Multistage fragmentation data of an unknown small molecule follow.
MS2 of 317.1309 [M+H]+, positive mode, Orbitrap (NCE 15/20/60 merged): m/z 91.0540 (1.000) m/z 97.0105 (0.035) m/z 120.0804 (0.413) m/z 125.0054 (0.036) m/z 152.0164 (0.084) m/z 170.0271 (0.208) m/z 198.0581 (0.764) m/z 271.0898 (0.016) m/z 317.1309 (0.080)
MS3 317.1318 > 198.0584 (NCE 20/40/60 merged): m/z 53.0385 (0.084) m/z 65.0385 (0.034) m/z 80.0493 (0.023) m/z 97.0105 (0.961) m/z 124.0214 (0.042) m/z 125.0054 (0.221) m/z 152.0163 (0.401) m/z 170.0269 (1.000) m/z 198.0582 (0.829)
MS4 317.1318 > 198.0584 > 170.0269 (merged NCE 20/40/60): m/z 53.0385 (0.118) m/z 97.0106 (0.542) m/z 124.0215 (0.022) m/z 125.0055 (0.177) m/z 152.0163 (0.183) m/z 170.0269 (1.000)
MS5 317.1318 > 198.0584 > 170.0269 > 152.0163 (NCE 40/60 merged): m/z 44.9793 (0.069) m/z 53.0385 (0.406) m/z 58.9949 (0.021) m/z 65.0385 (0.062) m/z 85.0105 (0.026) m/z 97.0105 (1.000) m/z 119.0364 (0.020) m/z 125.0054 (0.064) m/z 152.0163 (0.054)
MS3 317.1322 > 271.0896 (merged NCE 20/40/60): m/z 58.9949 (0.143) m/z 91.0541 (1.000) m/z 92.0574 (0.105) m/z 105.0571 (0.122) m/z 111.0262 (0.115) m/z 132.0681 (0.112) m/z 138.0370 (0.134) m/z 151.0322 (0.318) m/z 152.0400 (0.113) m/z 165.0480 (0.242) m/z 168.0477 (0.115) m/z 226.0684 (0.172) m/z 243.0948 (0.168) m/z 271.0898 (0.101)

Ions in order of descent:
C17H21N2O2S+ -(C8H9N)-> C9H12NO2S+ -(C2H4)-> C7H8NO2S+ -(H2O)-> C7H6NOS+
C17H21N2O2S+ -(C2H6O)-> C15H15N2OS+
Question: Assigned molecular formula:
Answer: C17H20N2O2S
Question: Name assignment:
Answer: Tinoridine
Question: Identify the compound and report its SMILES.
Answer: c1ccccc1CN1CCc2c(sc(N)c2C(=O)OCC)C1
